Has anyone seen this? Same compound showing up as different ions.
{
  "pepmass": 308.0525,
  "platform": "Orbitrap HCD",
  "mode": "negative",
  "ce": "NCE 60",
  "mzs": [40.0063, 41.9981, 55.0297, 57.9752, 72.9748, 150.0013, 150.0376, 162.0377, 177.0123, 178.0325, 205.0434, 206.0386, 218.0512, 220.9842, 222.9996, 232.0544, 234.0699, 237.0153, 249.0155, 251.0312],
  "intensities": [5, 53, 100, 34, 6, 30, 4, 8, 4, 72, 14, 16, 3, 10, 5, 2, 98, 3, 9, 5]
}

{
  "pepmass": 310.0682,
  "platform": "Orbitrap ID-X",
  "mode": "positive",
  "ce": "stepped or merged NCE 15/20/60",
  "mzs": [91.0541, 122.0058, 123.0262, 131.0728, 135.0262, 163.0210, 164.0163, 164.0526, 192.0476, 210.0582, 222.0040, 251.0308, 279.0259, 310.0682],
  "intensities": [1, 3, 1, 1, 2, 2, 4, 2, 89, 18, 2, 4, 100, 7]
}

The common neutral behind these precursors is 309.0598 from 308.0525 as [M-H]-, 309.0609 from 310.0682 as [M+H]+.
{"formula": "C13H15N3O2S2", "fragments": "from the [M+H]+ precursor, 279.0259 C12H11N2O2S2+; 251.0308 C11H11N2OS2+", "smiles": "CNC(=O)CSc1nc2sc3c(c2c(=O)[nH]1)CCCC3", "name": "N-methyl-2-[(4-oxo-5,6,7,8-tetrahydro-3H-[1]benzothiolo[2,3-d]pyrimidin-2-yl)sulfanyl]acetamide"}
